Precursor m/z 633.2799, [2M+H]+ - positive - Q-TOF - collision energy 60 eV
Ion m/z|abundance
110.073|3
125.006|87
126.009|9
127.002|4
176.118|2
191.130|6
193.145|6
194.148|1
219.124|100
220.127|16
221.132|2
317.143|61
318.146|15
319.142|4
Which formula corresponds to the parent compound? C16H20N4OS
Note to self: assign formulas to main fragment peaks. 317.143 C16H21N4OS+, 219.124 C11H15N4O+, 193.145 C10H17N4+, 191.130 C10H15N4+, 125.006 C6H5OS+
Moieties: amide, piperidine, thiophene
Annotated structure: Cc1ccc(C(=O)N2CCC(c3nnc4n3CCC4)CC2)s1
